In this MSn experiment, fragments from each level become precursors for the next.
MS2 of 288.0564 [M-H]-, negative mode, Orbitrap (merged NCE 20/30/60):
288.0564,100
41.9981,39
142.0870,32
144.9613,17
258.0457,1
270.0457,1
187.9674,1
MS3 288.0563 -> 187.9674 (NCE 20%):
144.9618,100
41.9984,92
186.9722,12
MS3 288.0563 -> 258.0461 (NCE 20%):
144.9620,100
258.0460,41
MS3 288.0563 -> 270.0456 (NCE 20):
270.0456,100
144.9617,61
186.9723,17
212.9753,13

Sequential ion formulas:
C13H16Cl2NO2- -(C6H12O)-> C7H4Cl2NO-
C13H16Cl2NO2- -(CH2O)-> C12H14Cl2NO-
C13H16Cl2NO2- -(H2O)-> C13H14Cl2NO-
Formula: C13H17Cl2NO2
Smiles: CC(C)CC(CO)NC(=O)c1cc(Cl)cc(Cl)c1
